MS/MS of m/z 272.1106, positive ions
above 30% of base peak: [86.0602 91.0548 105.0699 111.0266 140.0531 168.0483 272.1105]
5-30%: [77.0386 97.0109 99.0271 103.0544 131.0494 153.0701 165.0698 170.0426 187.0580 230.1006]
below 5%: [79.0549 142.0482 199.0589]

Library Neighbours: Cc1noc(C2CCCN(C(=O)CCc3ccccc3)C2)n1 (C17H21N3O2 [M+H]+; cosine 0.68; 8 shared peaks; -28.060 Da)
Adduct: [M+H-NH3]+
Formula: C16H20N2OS
Groups: amide; primary amine; benzene ring; thiophene
Smiles: CN(CCc1cccs1)C(=O)CC(N)c1ccccc1
Instrument: Bruker timsTOF Pro 2
Collision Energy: 20/40/60 eV combined
Ccs: 158.1
